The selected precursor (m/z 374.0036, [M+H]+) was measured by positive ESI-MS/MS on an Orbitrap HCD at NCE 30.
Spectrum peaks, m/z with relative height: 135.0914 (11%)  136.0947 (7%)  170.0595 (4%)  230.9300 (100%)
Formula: C17H12INO
